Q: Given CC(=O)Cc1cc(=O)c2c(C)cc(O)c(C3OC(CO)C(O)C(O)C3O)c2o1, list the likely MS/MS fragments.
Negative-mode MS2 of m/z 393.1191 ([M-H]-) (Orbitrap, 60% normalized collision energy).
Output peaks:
- DOMINANT, > 30 %: 245.081 203.071 202.063
- INTERMEDIATE, 5–30 %: 231.065 213.055 201.055 189.055 173.060 171.045 161.060 159.081
- MINOR, ≤ 5 %: 243.066
